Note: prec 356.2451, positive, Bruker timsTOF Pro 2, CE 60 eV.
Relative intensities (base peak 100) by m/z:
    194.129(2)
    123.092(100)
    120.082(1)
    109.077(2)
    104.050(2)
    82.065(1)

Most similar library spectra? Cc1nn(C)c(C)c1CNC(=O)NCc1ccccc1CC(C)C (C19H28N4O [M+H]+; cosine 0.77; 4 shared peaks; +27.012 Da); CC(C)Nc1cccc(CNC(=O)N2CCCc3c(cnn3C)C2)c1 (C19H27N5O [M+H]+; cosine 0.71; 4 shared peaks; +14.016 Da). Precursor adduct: [M+H]+. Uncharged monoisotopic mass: 355.2372. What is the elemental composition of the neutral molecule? C20H29N5O. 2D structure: Cc1nn(C)c(C)c1CC(=O)NCCN1CCN(c2ccccc2)CC1.
